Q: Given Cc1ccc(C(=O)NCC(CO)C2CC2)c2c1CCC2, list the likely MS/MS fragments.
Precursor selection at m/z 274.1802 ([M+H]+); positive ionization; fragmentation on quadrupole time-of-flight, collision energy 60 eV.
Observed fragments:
strong (>30%): 91.055 [C7H7+] 115.055 [C9H7+] 116.062 [C9H8+]
medium (5-30%): 103.054 [C8H7+] 128.062 [C10H8+] 129.070 [C10H9+] 131.086 [C10H11+] 159.081 [C11H11O+]
weak (<5%): 105.070 [C8H9+] 127.056 [C10H7+]
Ion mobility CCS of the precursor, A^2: 168.3
